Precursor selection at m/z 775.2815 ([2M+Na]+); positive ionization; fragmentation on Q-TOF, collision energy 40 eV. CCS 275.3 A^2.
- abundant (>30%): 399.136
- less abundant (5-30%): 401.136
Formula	C19H24N2O4S
Rdbe	9
